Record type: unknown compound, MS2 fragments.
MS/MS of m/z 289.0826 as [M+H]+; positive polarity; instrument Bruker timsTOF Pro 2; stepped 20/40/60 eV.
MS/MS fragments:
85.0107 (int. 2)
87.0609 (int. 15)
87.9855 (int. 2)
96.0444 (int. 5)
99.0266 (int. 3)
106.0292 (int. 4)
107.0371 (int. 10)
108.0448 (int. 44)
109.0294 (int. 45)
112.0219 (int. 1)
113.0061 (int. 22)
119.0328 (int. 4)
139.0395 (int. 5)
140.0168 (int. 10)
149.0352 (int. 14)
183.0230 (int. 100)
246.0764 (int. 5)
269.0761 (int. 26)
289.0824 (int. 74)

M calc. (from [M+H]+): 289.0826 - 1.0073 = 288.0753 Da
Filtering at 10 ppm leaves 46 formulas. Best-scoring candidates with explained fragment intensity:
C12H14F2N2O2S +3.2 ppm, 100%
C9H13ClF4N4 -4.0 ppm, 86%
C9H13ClN6O3 +5.4 ppm, 75%
C8H13N6O4P +6.0 ppm, 75%
C12H9FN6O2 -6.2 ppm, 87%
Alternative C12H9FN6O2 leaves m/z 99.0266 unexplained; C12H14F2N2O2S annotates it as C5H7S+.
Formula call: C12H14F2N2O2S | +3.2 ppm | RDBE 6
The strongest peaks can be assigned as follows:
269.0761 C12H14FN2O2S+, loss of hydrogen fluoride (FH)
183.0230 C7H7N2O2S+, loss of C5H8F2
149.0352 C7H5N2O2+, loss of C5H10F2S
139.0395 C5H9F2S+, loss of C7H6N2O2
87.0609 C5H8F+, loss of C7H7FN2O2S
Q: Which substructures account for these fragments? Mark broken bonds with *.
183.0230 *Sc1nnc(-c2ccoc2C)o1
149.0352 *c1nnc(-c2ccoc2C)o1
139.0395 *SCCC(F)(F)CC
The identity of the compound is CCC(F)(F)CCSc1nnc(-c2ccoc2C)o1, formula C12H14F2N2O2S.
